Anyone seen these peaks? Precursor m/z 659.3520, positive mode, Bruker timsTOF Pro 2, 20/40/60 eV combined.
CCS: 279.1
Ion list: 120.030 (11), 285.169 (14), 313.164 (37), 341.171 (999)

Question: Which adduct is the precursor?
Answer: [2M+Na]+
Question: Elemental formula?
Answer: C15H22N6O2
Question: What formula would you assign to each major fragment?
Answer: 341.171 C15H22N6NaO2+
Question: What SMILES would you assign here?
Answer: Cc1nc(Cn2cc(C(=O)NCCC3CCCCC3)nn2)no1
Question: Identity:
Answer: N-(2-cyclohexylethyl)-1-[(5-methyl-1,2,4-oxadiazol-3-yl)methyl]-1H-1,2,3-triazole-4-carboxamide
